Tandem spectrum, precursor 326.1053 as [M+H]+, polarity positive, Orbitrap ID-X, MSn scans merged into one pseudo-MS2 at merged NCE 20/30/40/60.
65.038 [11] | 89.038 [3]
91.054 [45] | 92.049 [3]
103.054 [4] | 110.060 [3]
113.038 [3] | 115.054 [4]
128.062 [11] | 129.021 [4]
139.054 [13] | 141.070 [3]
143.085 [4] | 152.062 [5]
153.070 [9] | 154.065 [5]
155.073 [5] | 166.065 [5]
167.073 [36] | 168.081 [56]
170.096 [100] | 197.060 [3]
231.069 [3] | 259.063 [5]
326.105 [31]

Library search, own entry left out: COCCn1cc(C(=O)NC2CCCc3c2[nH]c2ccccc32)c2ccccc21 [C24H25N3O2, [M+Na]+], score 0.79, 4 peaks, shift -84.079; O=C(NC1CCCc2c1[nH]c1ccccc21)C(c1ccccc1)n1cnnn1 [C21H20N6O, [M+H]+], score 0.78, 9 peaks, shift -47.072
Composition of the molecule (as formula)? C18H16ClN3O
Determine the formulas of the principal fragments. 170.096 C12H12N+; 168.081 C12H10N+; 91.054 C7H7+
Molecular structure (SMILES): O=C(Nc1ccc(Cl)cn1)C(Cc1ccccc1)n1cccc1
